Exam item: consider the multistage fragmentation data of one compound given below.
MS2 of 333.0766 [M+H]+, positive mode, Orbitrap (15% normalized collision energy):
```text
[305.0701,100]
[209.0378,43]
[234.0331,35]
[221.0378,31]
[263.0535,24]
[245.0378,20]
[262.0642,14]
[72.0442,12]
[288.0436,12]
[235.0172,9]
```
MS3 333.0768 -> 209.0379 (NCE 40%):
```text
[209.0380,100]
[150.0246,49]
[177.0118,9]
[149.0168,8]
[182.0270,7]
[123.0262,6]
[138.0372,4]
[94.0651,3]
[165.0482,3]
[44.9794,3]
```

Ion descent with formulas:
C13H13N6O3S+ -(C4H4N4O)-> C9H9N2O2S+
Formula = C13H12N6O3S
Smiles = COC(=O)c1ccc2nc(NC(=O)CCn3cnnn3)sc2c1
